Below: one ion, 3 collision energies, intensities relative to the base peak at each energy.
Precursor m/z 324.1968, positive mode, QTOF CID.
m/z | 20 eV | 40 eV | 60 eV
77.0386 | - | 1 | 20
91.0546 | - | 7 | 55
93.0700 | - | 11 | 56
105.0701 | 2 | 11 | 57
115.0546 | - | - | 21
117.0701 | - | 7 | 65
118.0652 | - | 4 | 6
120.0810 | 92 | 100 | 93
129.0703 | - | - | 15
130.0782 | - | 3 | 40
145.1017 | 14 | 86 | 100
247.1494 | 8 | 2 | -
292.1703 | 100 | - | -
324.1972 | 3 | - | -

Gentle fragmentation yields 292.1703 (C20H22NO+) as the main ion, while stronger fragmentation makes 145.1017 (C11H13+) the main ion.
1. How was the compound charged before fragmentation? [M+H]+
2. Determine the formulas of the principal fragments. 292.1703 C20H22NO+; 145.1017 C11H13+; 130.0782 C10H10+; 129.0703 C10H9+; 120.0810 C8H10N+; 117.0701 C9H9+; 115.0546 C9H7+; 105.0701 C8H9+
3. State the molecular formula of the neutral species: C21H25NO2
4. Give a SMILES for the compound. COCc1ccccc1CNC(=O)Cc1ccc2c(c1)CCCC2
